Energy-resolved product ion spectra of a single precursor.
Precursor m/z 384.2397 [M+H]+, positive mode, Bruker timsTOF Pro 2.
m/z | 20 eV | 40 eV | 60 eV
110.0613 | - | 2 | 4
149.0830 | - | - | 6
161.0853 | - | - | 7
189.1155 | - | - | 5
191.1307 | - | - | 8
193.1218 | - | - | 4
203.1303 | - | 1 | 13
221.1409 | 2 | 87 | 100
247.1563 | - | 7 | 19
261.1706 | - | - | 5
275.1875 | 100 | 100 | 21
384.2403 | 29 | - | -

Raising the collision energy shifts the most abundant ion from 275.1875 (C15H23N4O+) to 221.1409 (C11H17N4O+).
Formula	C21H29N5O2
Smiles	Cc1cnccc1OC1CCN(c2cc(N3CCCC(CO)C3)ncn2)CC1
